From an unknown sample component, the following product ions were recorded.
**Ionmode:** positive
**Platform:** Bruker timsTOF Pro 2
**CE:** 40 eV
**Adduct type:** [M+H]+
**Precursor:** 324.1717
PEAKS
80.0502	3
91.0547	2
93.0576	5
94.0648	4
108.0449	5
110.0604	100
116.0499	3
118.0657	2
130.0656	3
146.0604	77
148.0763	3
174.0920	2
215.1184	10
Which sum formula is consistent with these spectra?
C19H21N3O2
Elucidated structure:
C(#N)c1ccc(CN(C)C2CCOC2c2cccnc2)cc1OC
